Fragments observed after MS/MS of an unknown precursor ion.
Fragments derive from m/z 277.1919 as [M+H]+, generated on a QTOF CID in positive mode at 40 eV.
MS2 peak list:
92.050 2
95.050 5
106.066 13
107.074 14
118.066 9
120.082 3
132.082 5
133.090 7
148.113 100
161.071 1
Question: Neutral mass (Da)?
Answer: 276.1838
Question: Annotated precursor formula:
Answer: C16H25N2O2+
Question: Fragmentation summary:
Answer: 148.113 C10H14N+, 133.090 C9H11N+, 132.082 C9H10N+, 107.074 C7H9N+, 106.066 C7H8N+, 95.050 C6H7O+
Question: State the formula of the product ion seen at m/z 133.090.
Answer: C9H11N+
Question: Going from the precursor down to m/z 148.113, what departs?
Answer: C6H11NO2
Question: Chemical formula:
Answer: C16H24N2O2
Question: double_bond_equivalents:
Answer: 6
Question: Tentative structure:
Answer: Cc1cccnc1C(NC(=O)C1CC(C)(O)C1)C(C)C
